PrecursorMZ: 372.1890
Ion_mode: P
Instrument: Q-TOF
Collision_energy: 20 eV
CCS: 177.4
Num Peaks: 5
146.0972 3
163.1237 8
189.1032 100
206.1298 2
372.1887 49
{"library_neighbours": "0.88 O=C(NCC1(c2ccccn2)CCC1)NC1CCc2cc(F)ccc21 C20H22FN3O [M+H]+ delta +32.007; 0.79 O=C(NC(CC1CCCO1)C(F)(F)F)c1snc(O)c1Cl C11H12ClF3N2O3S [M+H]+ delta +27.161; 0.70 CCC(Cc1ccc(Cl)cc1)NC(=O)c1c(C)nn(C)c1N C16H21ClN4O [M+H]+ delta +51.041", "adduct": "[M+H]+", "formula": "C21H23F2N3O", "fragments": "189.1032 C11H13N2O+", "groups": "urea; benzene ring; pyridine; piperidine; aryl fluoride", "smiles": "C1CC(c2ccccn2)CCN1C(=O)NCC1(c2ccc(F)cc2F)CC1", "name": "N-{[1-(2,4-difluorophenyl)cyclopropyl]methyl}-4-(pyridin-2-yl)piperidine-1-carboxamide"}
